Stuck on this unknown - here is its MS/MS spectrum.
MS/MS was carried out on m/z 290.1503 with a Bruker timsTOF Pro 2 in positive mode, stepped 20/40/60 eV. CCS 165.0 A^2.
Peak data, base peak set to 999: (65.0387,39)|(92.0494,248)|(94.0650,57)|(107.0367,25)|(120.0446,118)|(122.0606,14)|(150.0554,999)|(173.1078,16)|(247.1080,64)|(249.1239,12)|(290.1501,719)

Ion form [M+H-CH3OH]+; neutral M computed as 290.1503 + 31.0189 = 321.1692.
10 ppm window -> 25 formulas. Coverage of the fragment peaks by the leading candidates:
C9H23N9O2S -0.9 ppm, 94%
C16H23N3O4 +1.2 ppm, 99%
C10H24N7O3P +4.4 ppm, 95%
C9H20FN9O3 +6.0 ppm, 94%
Most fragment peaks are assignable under C16H23N3O4, so it is kept (+1.2 ppm, RDBE 7).
Consistent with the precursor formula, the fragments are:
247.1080 C13H15N2O3+, loss of C2H5N
150.0554 C8H8NO2+, loss of C7H12N2O
120.0446 C7H6NO+, loss of C8H14N2O2
94.0650 C6H8N+, loss of C9H12N2O3
92.0494 C6H6N+, loss of C9H14N2O3
65.0387 C5H5+, loss of C10H15N3O3
Q: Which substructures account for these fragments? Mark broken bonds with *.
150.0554 *C(=O)c1ccc(C)nc1OC
120.0446 *c1ccc(C)nc1OC
94.0650 *c1ccc(C)nc1*
92.0494 *c1ccc(C)nc1*
The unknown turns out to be 1-(2-methoxy-6-methylpyridine-3-carbonyl)-2-(methoxymethyl)-N-methylpyrrolidine-2-carboxamide; its formula is C16H23N3O4 and its SMILES is CNC(=O)C1(COC)CCCN1C(=O)c1ccc(C)nc1OC.
